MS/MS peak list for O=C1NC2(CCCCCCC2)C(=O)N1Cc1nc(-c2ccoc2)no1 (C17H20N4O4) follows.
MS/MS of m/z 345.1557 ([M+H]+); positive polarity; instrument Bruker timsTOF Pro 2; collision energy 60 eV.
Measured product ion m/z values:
- big peaks, 30-100%: 67.055 [C5H7+] 81.069 [C6H9+] 109.101 [C8H13+] 138.128 [C9H16N+] 181.134 [C10H17N2O+]
- mid-size peaks, 5-30%: 65.039 [C5H5+] 77.039 [C6H5+] 79.054 [C6H7+] 82.028 [C4H4NO+] 84.081 [C5H10N+] 85.040 [C3H5N2O+] 93.070 [C7H9+] 94.030 [C5H4NO+] 95.086 [C7H11+] 96.081 [C6H10N+] 97.089 [C6H11N+] 107.085 [C8H11+] 124.111 [C8H14N+] 126.129 [C8H16N+] 152.109 [C9H14NO+]
Collision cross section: 182.5
